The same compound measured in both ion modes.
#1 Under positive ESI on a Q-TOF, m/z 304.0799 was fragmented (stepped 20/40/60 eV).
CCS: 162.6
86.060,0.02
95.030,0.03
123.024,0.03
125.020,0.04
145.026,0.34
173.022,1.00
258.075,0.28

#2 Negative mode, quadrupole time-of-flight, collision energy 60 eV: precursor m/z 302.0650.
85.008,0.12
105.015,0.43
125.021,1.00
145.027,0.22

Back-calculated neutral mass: 303.0726 from 304.0799 as [M+H]+, 303.0723 from 302.0650 as [M-H]-.
{"formula": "C13H12F3NO4", "fragments": "from the [M+H]+ precursor, 258.075 C12H11F3NO2+, 173.022 C8H4F3O+, 145.026 C7H4F3+, 125.020 C7H3F2+, 123.024 C7H4FO+", "smiles": "O=C(O)C1COCCN1C(=O)c1ccc(C(F)F)cc1F", "name": "4-[4-(difluoromethyl)-2-fluorobenzoyl]morpholine-3-carboxylic acid"}
